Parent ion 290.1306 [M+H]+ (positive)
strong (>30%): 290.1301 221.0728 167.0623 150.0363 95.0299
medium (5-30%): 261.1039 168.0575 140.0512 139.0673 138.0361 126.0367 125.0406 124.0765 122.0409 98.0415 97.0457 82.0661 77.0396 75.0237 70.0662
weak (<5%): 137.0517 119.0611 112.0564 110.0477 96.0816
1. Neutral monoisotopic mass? 289.1227
2. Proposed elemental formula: C15H16FN3O2
3. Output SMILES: Fc1ccc(OCc2noc(C3CC34CCNC4)n2)cc1
4. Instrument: Bruker timsTOF Pro 2
5. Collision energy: stepped 20/40/60 eV
6. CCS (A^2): 159.7
